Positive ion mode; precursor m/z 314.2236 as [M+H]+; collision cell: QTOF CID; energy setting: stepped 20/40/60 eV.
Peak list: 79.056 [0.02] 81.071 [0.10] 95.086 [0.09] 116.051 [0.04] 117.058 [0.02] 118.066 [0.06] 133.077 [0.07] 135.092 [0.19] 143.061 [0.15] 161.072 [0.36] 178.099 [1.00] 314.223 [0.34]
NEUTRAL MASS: 313.2154
PRECURSOR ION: C19H28N3O+
FRAGMENTS: 178.099 C9H12N3O+; 161.072 C9H9N2O+; 143.061 C9H7N2+; 135.092 C8H11N2+; 81.071 C6H9+
FORMULA: C19H27N3O
RDBE: 8
GROUPS: aniline nitrogen, urea, benzene ring
SMILES: NC(=O)N1CCc2ccc(NC3CCC4(CCCC4)CC3)cc21
